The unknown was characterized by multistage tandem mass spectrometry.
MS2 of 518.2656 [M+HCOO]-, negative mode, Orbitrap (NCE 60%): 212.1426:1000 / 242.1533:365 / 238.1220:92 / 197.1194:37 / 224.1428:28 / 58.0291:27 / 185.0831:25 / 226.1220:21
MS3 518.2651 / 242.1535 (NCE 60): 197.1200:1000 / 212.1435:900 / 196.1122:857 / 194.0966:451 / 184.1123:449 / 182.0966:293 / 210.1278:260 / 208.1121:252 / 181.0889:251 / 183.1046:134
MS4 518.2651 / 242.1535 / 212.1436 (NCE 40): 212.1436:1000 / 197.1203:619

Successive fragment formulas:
C30H36N3O5-, minus C14H16N2O4 gives C16H20NO-, minus CH2O gives C15H18N-
formula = C29H35N3O3
smiles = CCc1cccc2c3c([nH]c12)C(CC)(CC(=O)NCC1CC(=O)N(Cc2ccccc2)C1)OCC3
